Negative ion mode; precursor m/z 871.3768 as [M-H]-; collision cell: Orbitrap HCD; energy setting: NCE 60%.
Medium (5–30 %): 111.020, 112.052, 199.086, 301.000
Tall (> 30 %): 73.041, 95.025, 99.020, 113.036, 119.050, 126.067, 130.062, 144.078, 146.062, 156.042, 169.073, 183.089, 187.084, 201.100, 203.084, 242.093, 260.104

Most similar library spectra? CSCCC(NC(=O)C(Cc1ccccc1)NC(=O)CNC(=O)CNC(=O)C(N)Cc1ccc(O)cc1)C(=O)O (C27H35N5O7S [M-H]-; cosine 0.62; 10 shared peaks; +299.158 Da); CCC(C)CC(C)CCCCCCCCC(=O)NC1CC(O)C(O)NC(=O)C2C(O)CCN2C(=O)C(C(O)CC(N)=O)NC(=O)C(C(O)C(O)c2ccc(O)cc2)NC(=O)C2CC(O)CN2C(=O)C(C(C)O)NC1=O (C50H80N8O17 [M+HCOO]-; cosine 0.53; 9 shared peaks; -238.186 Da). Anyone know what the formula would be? C42H52N10O11. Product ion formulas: 201.100 C7H13N4O3-; 183.089 C7H11N4O2-; 144.078 C5H10N3O2-; 99.020 C3H3N2O2-; 73.041 C2H5N2O-. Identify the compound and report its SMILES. CC(NC(=O)CN)C(=O)NC(CO)C(=O)NC(Cc1ccccc1)C(=O)NC(Cc1ccc(O)cc1)C(=O)NC(CO)C(=O)NC(Cc1c[nH]c2ccccc12)C(=O)NCC(N)=O. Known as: Leucokinin VIII.
